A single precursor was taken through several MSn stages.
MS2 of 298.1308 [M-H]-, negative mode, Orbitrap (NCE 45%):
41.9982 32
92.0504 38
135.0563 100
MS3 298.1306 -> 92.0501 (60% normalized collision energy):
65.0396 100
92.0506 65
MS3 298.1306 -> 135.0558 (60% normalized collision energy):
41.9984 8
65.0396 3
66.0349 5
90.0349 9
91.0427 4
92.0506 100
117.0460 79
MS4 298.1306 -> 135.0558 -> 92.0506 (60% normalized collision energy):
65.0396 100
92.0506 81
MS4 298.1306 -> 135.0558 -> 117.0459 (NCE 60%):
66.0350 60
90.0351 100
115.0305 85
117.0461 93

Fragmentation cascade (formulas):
C15H16N5O2- -(C9H10N4O2)-> C6H6N-
C15H16N5O2- -(C8H9N3O)-> C7H7N2O- -(CHNO)-> C6H6N-
C15H16N5O2- -(C8H9N3O)-> C7H7N2O- -(H2O)-> C7H5N2-
{"formula": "C15H17N5O2", "smiles": "Cn1nnc2c1CC(C(=O)Nc1ccc(C(N)=O)cc1)CC2", "name": "N-(4-carbamoylphenyl)-1-methyl-4,5,6,7-tetrahydro-1H-1,2,3-benzotriazole-6-carboxamide"}
